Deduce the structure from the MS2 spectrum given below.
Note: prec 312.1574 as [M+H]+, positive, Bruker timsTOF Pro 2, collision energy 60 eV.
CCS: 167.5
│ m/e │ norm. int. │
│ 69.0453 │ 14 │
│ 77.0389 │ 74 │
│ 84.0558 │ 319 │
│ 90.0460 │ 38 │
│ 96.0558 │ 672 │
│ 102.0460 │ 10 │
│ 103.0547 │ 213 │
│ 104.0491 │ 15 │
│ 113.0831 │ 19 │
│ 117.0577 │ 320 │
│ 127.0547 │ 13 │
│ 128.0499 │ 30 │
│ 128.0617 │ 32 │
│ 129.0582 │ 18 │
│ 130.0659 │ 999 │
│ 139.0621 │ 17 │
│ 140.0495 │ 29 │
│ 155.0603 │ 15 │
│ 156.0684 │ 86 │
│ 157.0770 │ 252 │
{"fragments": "157.0770 C10H9N2+; 156.0684 C10H8N2+; 117.0577 C8H7N+; 96.0558 C4H6N3+; 84.0558 C3H6N3+", "formula": "C15H17N7O", "smiles": "Cn1ncnc1CNC(=O)NCc1ccccc1-n1cccn1", "name": "3-[(1-methyl-1H-1,2,4-triazol-5-yl)methyl]-1-{[2-(1H-pyrazol-1-yl)phenyl]methyl}urea"}
